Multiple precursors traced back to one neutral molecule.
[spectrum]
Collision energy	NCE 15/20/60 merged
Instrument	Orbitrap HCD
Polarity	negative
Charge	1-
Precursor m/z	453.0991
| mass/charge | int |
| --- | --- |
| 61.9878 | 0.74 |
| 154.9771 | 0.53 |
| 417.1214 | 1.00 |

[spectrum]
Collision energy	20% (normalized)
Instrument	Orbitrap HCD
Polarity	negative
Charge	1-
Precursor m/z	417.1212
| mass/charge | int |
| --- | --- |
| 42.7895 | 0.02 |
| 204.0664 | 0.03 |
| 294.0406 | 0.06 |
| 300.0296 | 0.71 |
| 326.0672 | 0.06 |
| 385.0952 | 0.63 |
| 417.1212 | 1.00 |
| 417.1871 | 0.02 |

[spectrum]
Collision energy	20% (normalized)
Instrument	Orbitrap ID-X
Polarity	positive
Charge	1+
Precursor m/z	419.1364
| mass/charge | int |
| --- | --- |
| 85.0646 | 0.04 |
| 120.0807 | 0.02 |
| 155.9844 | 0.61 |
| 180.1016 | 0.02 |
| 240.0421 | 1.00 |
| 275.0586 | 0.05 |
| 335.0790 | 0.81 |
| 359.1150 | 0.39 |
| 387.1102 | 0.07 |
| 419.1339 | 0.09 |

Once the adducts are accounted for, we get 418.1297 from 453.0991 as [M+Cl]-; 418.1285 from 417.1212 as [M-H]-; 418.1291 from 419.1364 as [M+H]+.
State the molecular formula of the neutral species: C21H23ClN2O5. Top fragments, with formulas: from the [M+H]+ precursor, 387.1102 C20H20ClN2O4+, 359.1150 C19H20ClN2O3+, 335.0790 C16H16ClN2O4+, 240.0421 C11H11ClNO3+, 155.9844 C6H3ClNO2+. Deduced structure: C1(Oc2ncc(C(=O)NC(Cc3ccccc3)C(=O)OC)cc2Cl)CCOCC1.
